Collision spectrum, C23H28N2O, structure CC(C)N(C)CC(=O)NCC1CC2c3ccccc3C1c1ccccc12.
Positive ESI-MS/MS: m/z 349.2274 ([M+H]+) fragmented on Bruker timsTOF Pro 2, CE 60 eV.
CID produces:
86.097;100 C5H12N+ | 91.055;10 C7H7+ | 178.078;72 C14H10+ | 191.086;18 C15H11+ | 203.085;3 C16H11+ | 204.093;12 C16H12+ | 219.117;8 C17H15+
CCS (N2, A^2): 189.3
